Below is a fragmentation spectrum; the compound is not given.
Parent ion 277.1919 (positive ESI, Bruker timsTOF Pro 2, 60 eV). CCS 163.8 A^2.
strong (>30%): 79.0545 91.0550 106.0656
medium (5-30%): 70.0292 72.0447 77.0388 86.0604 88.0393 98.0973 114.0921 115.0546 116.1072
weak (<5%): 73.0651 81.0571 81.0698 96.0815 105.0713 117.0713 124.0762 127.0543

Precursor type [M+H]+; M(neutral) = 277.1919 - 1.0073 = 276.1846 Da.
Of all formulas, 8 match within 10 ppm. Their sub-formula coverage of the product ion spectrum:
C9H24N8S +0.6 ppm, 43%
C16H24N2O2 +3.1 ppm, 100%
C9H21FN8O +8.6 ppm, 49%
Best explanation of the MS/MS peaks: C16H24N2O2 (+3.1 ppm, RDBE 6).
Going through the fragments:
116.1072 C6H14NO+, loss of C10H11NO
106.0656 C7H8N+, loss of C9H17NO2
91.0550 C7H7+, loss of C9H18N2O2; benzyl/tropylium
86.0604 C4H8NO+, loss of C12H17NO
79.0545 C6H7+, loss of C10H18N2O2
77.0388 C6H5+, loss of C10H20N2O2; phenyl
70.0292 C3H4NO+, loss of C13H21NO
Observed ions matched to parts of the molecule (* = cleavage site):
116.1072 *N1CCOC(C)C1C
106.0656 *C(N)c1ccccc1
91.0550 *C(*)c1ccccc1
86.0604 *C(=O)C(C)C(*)N
The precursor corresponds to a C16H24N2O2 species with structure CC1OCCN(C(=O)C(C)C(N)c2ccccc2)C1C.
